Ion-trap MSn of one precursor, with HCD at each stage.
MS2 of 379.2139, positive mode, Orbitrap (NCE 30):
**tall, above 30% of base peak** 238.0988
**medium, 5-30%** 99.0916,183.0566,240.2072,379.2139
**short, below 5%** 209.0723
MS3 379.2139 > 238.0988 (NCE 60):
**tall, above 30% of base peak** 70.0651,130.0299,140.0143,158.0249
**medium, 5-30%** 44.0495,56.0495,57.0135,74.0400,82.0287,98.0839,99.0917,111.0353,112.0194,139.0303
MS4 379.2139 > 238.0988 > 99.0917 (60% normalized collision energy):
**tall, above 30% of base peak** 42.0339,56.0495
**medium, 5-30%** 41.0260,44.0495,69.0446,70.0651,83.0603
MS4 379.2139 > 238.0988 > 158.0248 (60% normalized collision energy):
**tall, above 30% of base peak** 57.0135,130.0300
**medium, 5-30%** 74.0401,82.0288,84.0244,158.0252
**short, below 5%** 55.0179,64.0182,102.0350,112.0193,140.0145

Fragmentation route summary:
C19H28FN4O3+ -(C8H15NO)-> C11H13FN3O2+ -(C6H2FNO2)-> C5H11N2+
C19H28FN4O3+ -(C8H15NO)-> C11H13FN3O2+ -(C2H9FN2)-> C9H4NO2+
- Which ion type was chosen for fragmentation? [M+H]+
- Determine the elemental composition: C19H27FN4O3
- Molecular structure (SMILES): c1[nH]c(=O)c(C(=O)N2CCN(CC(=O)NC3CCC(C)CC3)CC2)cc1F
